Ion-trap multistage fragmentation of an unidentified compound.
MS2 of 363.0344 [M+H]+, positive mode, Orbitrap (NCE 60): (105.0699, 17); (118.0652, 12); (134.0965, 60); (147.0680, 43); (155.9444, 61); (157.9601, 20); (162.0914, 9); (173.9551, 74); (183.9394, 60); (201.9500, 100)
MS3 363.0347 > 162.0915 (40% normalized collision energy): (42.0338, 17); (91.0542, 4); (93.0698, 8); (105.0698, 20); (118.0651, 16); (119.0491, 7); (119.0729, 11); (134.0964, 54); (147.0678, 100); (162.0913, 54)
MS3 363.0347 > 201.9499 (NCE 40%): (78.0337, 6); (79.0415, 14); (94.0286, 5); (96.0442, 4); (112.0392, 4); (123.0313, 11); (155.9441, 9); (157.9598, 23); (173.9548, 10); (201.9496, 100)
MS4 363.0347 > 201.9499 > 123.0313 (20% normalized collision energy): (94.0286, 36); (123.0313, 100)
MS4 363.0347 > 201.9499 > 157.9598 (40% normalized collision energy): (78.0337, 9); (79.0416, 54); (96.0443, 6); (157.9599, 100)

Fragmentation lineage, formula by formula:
C16H16BrN2O3+ -(C6H4BrNO2)-> C10H12NO+
C16H16BrN2O3+ -(C10H11NO)-> C6H5BrNO2+ -(Br)-> C6H5NO2+
C16H16BrN2O3+ -(C10H11NO)-> C6H5BrNO2+ -(CO2)-> C5H5BrN+
- Proposed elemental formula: C16H15BrN2O3
- Propose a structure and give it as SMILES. Cc1cccc(N(C)C(=O)COC(=O)c2cncc(Br)c2)c1
